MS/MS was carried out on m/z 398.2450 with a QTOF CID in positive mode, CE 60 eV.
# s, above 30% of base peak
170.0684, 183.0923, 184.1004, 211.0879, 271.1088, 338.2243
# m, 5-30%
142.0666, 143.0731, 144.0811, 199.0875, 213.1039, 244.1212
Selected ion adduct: [M+H]+. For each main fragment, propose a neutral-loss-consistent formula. 338.2243 C21H28N3O+, 271.1088 C15H15N2O3+, 211.0879 C13H11N2O+, 184.1004 C12H12N2+, 183.0923 C12H11N2+. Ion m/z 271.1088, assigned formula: C15H15N2O3+. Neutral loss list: C2H4O2 (acetic acid) to 338.2243. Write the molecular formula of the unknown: C23H31N3O3. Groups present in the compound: carboxylic acid, amide, benzene ring, piperidine, pyrazole. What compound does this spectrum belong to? 3-{3,5-dimethyl-1-[4-(3-propylpiperidine-1-carbonyl)phenyl]-1H-pyrazol-4-yl}propanoic acid. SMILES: CCCC1CCCN(C(=O)c2ccc(-n3nc(C)c(CCC(=O)O)c3C)cc2)C1.
